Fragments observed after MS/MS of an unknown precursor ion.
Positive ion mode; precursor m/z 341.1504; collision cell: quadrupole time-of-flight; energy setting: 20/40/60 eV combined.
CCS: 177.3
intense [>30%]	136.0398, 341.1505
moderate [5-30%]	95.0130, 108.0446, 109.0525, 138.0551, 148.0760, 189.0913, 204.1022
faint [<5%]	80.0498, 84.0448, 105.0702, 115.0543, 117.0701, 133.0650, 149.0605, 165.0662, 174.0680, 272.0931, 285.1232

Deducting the [M+H]+ adduct from the precursor gives 341.1504 - 1.0073 = 340.1431 Da.
Neutral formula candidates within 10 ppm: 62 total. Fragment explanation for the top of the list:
C12H20N8O2S +0.4 ppm, 99%
C16H21FN2O5 -1.0 ppm, 99%
C19H20N2O4 +2.4 ppm, 99%
Equal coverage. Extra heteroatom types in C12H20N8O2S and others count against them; C19H20N2O4 stands (+2.4 ppm, RDBE 11).
Reading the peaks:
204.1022 C12H14NO2+, loss of C7H7NO2
189.0913 C12H13O2+, loss of C7H8N2O2
174.0680 C11H10O2+, loss of C8H11N2O2
165.0662 C8H9N2O2+, loss of C11H12O2
148.0760 C9H10NO+, loss of C10H11NO3
138.0551 C7H8NO2+, loss of C12H13NO2
136.0398 C7H6NO2+, loss of C12H15NO2
109.0525 C6H7NO+, loss of C13H14NO3
108.0446 C6H6NO+, loss of C13H15NO3
Annotation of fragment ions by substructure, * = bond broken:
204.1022 *N1CCCC1c1cccc2c1OCCO2
189.0913 *CCCC(*)c1cccc2c1OCCO2
174.0680 *CCC(*)c1cccc2c1OCCO2
165.0662 *CN(*)C(=O)c1ccc(=O)n(C)c1
Final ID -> C1CC(c2cccc3c2OCCO3)N(C(=O)c2ccc(=O)n(C)c2)C1 | C19H20N2O4
